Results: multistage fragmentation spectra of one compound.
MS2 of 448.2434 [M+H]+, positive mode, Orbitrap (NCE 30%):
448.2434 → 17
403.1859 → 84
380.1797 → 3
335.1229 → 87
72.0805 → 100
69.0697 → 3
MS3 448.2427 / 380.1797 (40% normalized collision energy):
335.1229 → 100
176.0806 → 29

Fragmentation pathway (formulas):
C22H29F3N7+, minus C5H8 gives C17H21F3N7+
1. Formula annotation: C22H28F3N7
2. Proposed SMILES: CC(C1CC1)n1cnc2c(NCc3cccc(C(F)(F)F)c3)nc(NCCN(C)C)nc21
